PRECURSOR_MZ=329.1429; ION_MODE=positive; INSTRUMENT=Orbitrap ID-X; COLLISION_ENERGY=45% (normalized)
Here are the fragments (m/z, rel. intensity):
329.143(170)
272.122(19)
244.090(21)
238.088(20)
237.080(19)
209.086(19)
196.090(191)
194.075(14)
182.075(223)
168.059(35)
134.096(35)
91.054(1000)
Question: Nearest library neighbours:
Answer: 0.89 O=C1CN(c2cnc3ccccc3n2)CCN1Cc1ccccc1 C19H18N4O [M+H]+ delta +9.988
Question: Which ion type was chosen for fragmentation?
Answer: [M+H]+
Question: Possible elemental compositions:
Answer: C17H20N4OS (-0.5 ppm), C18H26Cl2O (-1.4 ppm), C11H23Cl2FN6 (+3.3 ppm); 24 CHNOPSFCl formulas within 5 ppm
Question: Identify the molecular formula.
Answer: C17H20N4OS
Question: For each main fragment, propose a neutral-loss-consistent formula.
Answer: 196.090 C9H14N3S+, 182.075 C8H12N3S+, 168.059 C7H10N3S+, 134.096 C9H12N+, 91.054 C7H7+
Question: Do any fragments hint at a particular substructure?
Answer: 91.054 = benzyl/tropylium
Question: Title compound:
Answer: 1-benzyl-4-[6-methyl-2-(methylsulfanyl)pyrimidin-4-yl]piperazin-2-one
Question: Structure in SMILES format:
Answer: CSc1nc(C)cc(N2CCN(Cc3ccccc3)C(=O)C2)n1
